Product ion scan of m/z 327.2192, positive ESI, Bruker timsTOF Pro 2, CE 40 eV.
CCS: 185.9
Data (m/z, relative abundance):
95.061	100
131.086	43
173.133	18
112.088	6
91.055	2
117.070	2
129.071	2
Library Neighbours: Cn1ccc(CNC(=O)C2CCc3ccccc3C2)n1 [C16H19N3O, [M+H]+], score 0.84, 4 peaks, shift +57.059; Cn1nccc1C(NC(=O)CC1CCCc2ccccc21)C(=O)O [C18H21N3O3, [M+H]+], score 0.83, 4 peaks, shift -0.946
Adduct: [M+H]+
Neutral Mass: 326.2107
Candidate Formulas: C19H26N4O (+3.9 ppm), C19H34S2 (+5.3 ppm), C18H30O5 (+8.0 ppm); 19 CHNOPSFCl formulas within 10 ppm
Formula: C19H26N4O
Fragments: 173.133 C13H17+; 131.086 C10H11+; 112.088 C5H10N3+; 95.061 C5H7N2+
Diagnostic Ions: 91.055 = benzyl/tropylium
Smiles: CC(C)c1ccc2c(c1)C(NC(=O)NCc1cn(C)cn1)CCC2
Name: 3-[(1-methyl-1H-imidazol-4-yl)methyl]-1-[(1S)-7-(propan-2-yl)-1,2,3,4-tetrahydronaphthalen-1-yl]urea
